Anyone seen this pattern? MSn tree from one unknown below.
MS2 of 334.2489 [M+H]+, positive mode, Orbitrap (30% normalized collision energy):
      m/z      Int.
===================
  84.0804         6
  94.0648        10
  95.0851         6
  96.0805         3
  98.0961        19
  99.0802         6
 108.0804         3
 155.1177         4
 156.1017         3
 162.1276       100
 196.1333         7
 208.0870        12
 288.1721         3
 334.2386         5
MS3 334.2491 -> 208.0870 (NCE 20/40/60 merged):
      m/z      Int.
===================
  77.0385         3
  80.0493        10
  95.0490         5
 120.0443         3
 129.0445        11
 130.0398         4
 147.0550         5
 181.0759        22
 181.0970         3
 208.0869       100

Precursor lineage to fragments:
C19H32N3O2+ -(C6H22O2)-> C13H10N3+
Formula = C19H31N3O2
Smiles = Cn1cccc1C1CCCCCN1C(=O)CNC(=O)CC(C)(C)C
